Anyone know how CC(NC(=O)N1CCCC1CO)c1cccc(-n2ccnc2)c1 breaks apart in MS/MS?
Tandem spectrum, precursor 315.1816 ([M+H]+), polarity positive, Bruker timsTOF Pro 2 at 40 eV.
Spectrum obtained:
84.081:5 102.092:9 144.071:6 171.079:3 171.092:23 214.098:100
